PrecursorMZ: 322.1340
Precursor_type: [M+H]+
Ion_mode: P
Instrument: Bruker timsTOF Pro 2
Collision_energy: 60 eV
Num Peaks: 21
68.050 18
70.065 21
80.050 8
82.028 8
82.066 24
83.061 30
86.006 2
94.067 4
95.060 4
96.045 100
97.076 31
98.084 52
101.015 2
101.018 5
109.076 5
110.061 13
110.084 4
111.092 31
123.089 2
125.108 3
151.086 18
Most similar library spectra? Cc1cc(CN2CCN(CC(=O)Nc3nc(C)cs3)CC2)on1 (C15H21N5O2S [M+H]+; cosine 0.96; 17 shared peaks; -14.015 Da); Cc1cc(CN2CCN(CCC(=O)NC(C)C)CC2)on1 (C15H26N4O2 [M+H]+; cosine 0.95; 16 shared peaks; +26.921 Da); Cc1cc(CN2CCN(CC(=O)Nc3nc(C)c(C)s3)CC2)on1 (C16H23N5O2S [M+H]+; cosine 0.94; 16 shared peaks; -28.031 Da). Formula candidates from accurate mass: C11H20FN5O3S (-1.1 ppm), C14H19N5O2S (+2.4 ppm), C13H23NO6S (+6.6 ppm), C17H21FNO2P (-8.3 ppm), C18H21ClFNO (-8.9 ppm); 46 CHNOPSFCl formulas within 10 ppm. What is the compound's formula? C14H19N5O2S. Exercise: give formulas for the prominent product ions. 111.092 C6H11N2+; 98.084 C5H10N2+; 97.076 C5H9N2+; 96.045 C5H6NO+; 83.061 C4H7N2+; 82.066 C5H8N+; 70.065 C4H8N+; 68.050 C4H6N+. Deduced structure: Cc1cc(CN2CCN(CC(=O)Nc3nccs3)CC2)on1.
